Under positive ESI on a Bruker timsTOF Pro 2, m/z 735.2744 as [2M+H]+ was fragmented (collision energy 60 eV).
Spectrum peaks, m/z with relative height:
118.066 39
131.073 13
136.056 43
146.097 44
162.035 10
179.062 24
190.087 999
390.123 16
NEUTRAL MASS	367.1332
PRECURSOR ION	C40H37F2N6O6+
FORMULA	C20H18FN3O3
SMILES	CC(NC(=O)c1cc2cc(F)ccc2[nH]1)c1cccc(N2CCOC2=O)c1
